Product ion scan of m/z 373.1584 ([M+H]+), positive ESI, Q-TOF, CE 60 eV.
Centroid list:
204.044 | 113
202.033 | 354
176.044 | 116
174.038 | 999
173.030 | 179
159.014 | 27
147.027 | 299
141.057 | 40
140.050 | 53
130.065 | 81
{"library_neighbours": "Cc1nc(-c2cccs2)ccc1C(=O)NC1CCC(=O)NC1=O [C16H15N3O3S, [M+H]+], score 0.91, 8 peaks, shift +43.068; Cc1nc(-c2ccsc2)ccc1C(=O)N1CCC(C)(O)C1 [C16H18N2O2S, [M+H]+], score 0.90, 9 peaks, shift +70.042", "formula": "C20H24N2O3S", "smiles": "Cc1nc(-c2ccsc2)ccc1C(=O)N1CCOC2(CCOCC2)CC1", "name": "10-[2-methyl-6-(thiophen-3-yl)pyridine-3-carbonyl]-3,7-dioxa-10-azaspiro[5.6]dodecane"}
